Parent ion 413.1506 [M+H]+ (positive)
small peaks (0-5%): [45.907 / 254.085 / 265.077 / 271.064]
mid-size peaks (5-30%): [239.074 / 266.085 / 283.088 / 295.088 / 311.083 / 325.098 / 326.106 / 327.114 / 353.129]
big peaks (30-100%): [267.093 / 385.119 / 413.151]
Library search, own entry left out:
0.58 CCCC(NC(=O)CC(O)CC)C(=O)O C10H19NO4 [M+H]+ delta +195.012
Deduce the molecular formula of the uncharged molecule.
C22H21FN2O5
Assign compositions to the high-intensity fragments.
385.119 C20H18FN2O5+; 325.098 C18H14FN2O3+; 267.093 C16H12FN2O+
Which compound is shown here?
ETHYL 2-{[2-(4-FLUOROPHENYL)-6-(2-METHOXYACETAMIDO)QUINOLIN-4-YL]OXY}ACETATE
Structure, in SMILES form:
CCOC(=O)COc1cc(-c2ccc(F)cc2)nc2ccc(NC(=O)COC)cc12
Which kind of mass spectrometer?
Orbitrap ID-X
Which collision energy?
merged NCE 20/45/60
